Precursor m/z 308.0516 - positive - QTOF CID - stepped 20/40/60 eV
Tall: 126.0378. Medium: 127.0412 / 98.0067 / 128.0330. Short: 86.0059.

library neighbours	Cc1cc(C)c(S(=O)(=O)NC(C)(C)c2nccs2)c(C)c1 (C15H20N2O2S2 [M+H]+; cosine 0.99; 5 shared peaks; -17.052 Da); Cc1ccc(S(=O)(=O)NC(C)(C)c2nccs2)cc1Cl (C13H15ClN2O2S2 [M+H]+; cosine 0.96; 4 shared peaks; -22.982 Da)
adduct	[M+H]+
neutral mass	307.0449
candidate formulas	C13H13N3O2S2 (-1.9 ppm), C11H7F2N7S (-2.8 ppm), C8H16F2NO5PS (-3.8 ppm); 72 CHNOPSFCl formulas within 10 ppm
formula	C13H13N3O2S2
precursor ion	C13H14N3O2S2+
groups	nitrile, sulfonamide, benzene ring, thiazole
smiles	CC(C)(NS(=O)(=O)c1ccccc1C#N)c1nccs1
name	2-cyano-N-[2-(1,3-thiazol-2-yl)propan-2-yl]benzene-1-sulfonamide
